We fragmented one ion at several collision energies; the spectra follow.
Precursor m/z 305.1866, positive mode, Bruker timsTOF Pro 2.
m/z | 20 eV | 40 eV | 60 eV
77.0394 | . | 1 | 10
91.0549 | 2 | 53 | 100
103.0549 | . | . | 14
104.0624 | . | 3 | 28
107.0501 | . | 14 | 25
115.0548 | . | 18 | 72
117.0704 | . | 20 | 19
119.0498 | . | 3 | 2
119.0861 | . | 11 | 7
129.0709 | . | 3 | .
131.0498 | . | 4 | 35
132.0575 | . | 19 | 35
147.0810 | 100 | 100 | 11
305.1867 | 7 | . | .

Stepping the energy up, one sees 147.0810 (C10H11O+) lose its lead to 91.0549 (C7H7+).
Adduct: [M+H]+. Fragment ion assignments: 147.0810 C10H11O+, 132.0575 C9H8O+, 131.0498 C9H7O+, 119.0861 C9H11+, 117.0704 C9H9+, 115.0548 C9H7+, 107.0501 C7H7O+, 104.0624 C8H8+. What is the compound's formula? C17H24N2O3. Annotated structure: COc1ccccc1C=CCN1CCCC(O)(CC(N)=O)C1.
